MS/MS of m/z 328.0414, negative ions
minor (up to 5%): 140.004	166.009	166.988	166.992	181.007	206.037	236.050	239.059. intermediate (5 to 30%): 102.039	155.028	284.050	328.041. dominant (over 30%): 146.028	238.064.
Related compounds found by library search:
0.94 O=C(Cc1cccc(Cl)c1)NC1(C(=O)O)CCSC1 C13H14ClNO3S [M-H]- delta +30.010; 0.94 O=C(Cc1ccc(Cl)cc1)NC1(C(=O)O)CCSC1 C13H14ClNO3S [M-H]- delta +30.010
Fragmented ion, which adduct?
[M-H]-
What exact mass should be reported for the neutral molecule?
329.0489
Candidate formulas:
C14H16ClNO4S (-0.5 ppm), C12H19Cl2FNO2P (-8.4 ppm), C10H11F4N3O3S (+9.0 ppm); 83 CHNOPSFCl formulas within 10 ppm
What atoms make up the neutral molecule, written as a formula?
C14H16ClNO4S
What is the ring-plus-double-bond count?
7
Give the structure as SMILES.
COc1ccc(Cl)cc1CC(=O)NC1(C(=O)O)CCSC1
Instrument:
Bruker timsTOF Pro 2
Which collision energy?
20 eV
Collision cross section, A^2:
248.2
